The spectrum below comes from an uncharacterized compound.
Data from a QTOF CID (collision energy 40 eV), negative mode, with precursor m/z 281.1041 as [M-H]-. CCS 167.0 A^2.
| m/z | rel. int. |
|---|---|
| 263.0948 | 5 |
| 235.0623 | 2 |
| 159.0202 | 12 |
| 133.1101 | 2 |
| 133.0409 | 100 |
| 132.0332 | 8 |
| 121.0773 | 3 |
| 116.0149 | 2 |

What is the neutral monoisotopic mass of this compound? 282.1117
List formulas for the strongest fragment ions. 263.0948 C15H11N4O-, 159.0202 C8H3N2O2-, 133.0409 C7H5N2O-, 132.0332 C7H4N2O-, 121.0773 C7H9N2-
Which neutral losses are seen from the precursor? H2O (water) to 263.0948
Elemental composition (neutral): C15H14N4O2
Can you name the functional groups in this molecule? amide, phenol, nitrile, benzene ring, pyrazole
Structure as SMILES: N#Cc1ccc(O)c(NC(=O)c2[nH]nc3c2CCCC3)c1
Identity: N-(5-cyano-2-hydroxyphenyl)-4,5,6,7-tetrahydro-2H-indazole-3-carboxamide
